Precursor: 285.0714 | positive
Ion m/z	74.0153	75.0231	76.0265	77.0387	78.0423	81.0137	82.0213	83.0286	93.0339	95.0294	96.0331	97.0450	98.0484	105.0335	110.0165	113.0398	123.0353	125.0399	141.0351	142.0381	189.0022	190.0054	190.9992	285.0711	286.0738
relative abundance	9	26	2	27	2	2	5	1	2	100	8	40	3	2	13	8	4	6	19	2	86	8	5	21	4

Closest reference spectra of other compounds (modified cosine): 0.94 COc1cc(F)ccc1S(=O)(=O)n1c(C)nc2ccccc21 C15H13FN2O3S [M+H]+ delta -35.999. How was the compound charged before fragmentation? [M+H]+. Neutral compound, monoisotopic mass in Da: 284.0631. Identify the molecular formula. C12H13FN2O3S. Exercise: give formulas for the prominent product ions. 189.0022 C7H6FO3S+, 97.0450 C6H6F+, 95.0294 C6H4F+. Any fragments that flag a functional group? 77.0387 = phenyl. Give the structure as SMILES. COc1ccc(F)cc1S(=O)(=O)n1nc(C)cc1C. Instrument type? Bruker timsTOF Pro 2. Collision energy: 20/40/60 eV combined. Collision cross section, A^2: 153.7.
